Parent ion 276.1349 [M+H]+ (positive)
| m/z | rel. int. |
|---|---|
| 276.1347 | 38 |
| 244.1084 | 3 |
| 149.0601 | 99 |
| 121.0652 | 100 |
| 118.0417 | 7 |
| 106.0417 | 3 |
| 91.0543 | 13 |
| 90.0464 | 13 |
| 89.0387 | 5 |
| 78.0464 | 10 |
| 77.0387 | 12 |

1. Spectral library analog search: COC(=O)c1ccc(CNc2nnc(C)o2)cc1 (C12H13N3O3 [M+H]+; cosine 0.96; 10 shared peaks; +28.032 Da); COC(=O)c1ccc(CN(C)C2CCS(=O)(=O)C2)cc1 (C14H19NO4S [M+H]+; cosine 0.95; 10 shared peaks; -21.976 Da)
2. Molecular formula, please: C14H17N3O3
3. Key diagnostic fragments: 91.0543 = benzyl/tropylium, 77.0387 = phenyl
4. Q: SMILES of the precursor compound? COC(=O)c1ccc(CNc2nnc(C(C)C)o2)cc1
5. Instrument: Bruker timsTOF Pro 2
6. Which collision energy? 20/40/60 eV combined
7. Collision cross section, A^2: 169.0
